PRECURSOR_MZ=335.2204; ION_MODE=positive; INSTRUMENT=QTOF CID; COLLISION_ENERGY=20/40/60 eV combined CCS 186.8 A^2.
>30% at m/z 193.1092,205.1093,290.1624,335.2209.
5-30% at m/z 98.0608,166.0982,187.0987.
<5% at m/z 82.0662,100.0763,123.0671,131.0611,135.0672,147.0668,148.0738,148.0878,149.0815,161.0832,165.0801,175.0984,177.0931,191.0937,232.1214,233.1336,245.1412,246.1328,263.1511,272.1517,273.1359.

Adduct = [M+H]+
Neutral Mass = 334.2117
Formula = C16H26N6O2
Fragments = 290.1624 C14H20N5O2+; 205.1093 C10H13N4O+; 193.1092 C9H13N4O+
Smiles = CN(C)CC1CC(O)CN1c1cc(N2CC(CC(N)=O)C2)ncn1
Name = 2-(1-{6-[(2R,4R)-2-[(dimethylamino)methyl]-4-hydroxypyrrolidin-1-yl]pyrimidin-4-yl}azetidin-3-yl)acetamide
